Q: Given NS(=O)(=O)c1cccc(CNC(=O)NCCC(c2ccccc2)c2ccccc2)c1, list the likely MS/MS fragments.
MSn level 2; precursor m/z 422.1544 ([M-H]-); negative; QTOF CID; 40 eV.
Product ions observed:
[185.039,100] C7H9N2O2S-
[211.019,53]
[121.078,27] C7H9N2-
[183.023,12] C7H7N2O2S-
[422.156,8] C23H24N3O3S-
[167.085,8]
[156.013,6] C6H6NO2S-
[79.981,5] H2NO2S-
[92.052,2]
[169.020,2] C7H7NO2S-
CCS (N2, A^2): 200.2
